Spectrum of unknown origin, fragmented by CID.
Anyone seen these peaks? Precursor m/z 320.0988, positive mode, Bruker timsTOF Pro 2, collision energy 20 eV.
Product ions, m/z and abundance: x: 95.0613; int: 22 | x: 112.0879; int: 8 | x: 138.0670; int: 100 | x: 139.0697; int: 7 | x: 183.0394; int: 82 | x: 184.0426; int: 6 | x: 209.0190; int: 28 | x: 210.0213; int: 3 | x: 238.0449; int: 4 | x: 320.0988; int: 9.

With [M+H]+ as the ion type, we get M = 320.0988 - 1.0073 = 319.0915.
Elemental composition C14H14FN5OS (+3.8 ppm, RDBE 10), picked from 58 formulas within 10 ppm.
Fragment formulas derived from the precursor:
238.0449 C10H9FN3OS+, loss of C4H6N2
209.0190 C9H6FN2OS+, loss of C5H9N3
183.0394 C8H8FN2S+, loss of C6H7N3O
138.0670 C6H8N3O+, loss of C8H7FN2S
112.0879 C5H10N3+, loss of C9H5FN2OS
Bond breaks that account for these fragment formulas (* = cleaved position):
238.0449 *CNC(=O)Nc1nc2cc(F)c(C)cc2s1
209.0190 *C(=O)Nc1nc2cc(F)c(C)cc2s1
183.0394 *Nc1nc2cc(F)c(C)cc2s1
138.0670 *C(=O)NCc1ccnn1C
Spectrum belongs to 3-(5-fluoro-6-methyl-1,3-benzothiazol-2-yl)-1-[(1-methyl-1H-pyrazol-5-yl)methyl]urea (C14H14FN5OS); structure given as Cc1cc2sc(NC(=O)NCc3ccnn3C)nc2cc1F.
